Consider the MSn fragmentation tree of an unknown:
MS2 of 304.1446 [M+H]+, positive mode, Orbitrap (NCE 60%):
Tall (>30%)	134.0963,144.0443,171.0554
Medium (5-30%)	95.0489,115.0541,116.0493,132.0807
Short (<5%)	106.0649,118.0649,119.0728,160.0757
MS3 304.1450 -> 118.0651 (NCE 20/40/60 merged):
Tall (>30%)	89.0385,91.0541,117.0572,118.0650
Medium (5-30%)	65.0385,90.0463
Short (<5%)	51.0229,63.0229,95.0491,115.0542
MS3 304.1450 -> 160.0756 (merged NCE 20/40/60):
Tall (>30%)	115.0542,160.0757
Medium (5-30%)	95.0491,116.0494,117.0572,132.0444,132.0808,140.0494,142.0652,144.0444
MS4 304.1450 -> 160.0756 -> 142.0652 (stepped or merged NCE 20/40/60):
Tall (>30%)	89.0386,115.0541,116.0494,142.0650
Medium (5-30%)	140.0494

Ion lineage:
C19H18N3O+ -(C11H10N2O)-> C8H8N+
C19H18N3O+ -(C9H8N2)-> C10H10NO+ -(H2O)-> C10H8N+
Question: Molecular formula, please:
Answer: C19H17N3O
Question: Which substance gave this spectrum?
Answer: 3-methyl-1-(3-phenyl-1H-pyrazole-4-carbonyl)-2,3-dihydro-1H-indole
Question: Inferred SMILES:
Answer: CC1CN(C(=O)c2cn[nH]c2-c2ccccc2)c2ccccc21
